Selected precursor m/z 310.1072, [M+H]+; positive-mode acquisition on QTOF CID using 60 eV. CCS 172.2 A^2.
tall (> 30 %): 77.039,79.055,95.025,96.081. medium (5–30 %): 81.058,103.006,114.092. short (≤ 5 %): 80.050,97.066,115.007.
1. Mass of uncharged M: 309.0993
2. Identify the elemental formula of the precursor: C13H17ClN5O2+
3. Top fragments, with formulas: 103.006 C3H4ClN2+, 96.081 C6H10N+, 95.025 C4H3N2O+, 79.055 C6H7+, 77.039 C6H5+
4. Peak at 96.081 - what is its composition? C6H10N+
5. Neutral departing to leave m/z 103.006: C10H13N3O2
6. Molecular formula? C13H16ClN5O2
7. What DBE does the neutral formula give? 8
8. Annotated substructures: amide; alcohol; pyrazole; aryl chloride
9. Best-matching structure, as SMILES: O=C(NC1CC(Cn2cc(Cl)cn2)CC1O)c1cn[nH]c1
